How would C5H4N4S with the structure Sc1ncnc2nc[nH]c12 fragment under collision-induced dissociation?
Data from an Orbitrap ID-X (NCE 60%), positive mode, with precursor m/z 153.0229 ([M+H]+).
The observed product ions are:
119.0349;100 92.0240;64 67.0287;26 126.0117;17 65.0131;15 99.0008;12 44.9792;10 71.9899;10 48.0026;5 46.9948;5
